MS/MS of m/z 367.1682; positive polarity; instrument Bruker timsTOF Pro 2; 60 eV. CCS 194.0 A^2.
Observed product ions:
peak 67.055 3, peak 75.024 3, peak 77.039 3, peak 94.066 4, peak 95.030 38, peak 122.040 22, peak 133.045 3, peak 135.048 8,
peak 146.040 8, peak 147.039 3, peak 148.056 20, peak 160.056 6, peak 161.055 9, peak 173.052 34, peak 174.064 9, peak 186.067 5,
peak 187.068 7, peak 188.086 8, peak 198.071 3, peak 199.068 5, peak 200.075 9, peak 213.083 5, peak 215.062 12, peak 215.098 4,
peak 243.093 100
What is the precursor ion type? [M+H]+. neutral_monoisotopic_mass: 366.1604. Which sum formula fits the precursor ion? C19H20FN6O+. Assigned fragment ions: 243.093 C14H12FN2O+, 215.062 C12H8FN2O+, 200.075 C12H9FN2+, 173.052 C10H6FN2+, 95.030 C6H4F+. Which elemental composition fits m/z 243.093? C14H12FN2O+. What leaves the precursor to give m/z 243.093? C5H8N4. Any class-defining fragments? 77.039 = phenyl. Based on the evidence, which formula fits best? C19H19FN6O. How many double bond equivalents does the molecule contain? 13. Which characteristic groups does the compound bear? amide, benzene ring, pyrazole, aryl fluoride. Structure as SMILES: N1(C(=O)c2nn(-c3cccc(F)c3)c3c2CCCC3)CCn2ncnc2C1.
